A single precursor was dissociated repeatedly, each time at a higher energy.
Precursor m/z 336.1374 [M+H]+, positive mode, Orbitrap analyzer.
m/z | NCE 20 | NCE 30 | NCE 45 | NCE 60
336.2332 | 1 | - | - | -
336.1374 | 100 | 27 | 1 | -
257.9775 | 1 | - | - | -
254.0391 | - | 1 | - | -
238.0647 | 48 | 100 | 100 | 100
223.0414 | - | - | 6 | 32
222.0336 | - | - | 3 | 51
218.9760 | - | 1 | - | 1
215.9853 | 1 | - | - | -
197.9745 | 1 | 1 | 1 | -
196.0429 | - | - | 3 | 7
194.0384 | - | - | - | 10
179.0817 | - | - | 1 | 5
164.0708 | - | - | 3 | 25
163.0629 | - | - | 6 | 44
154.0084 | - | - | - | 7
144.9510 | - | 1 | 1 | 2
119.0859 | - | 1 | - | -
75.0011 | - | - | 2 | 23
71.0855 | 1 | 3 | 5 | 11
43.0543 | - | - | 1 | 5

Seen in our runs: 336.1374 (C16H22N3O3S+) tops the low-energy scan, 238.0647 (C10H12N3O2S+) tops the high-energy scan.
Identify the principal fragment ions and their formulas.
238.0647 C10H12N3O2S+, 222.0336 C9H8N3O2S+, 71.0855 C5H11+
Molecular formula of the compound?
C16H21N3O3S
Give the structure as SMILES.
CCC(CC)C(=O)Nc1nnc(-c2ccc(OC)c(OC)c2)s1
What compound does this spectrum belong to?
N-[5-(3,4-dimethoxyphenyl)-1,3,4-thiadiazol-2-yl]-2-ethylbutanamide
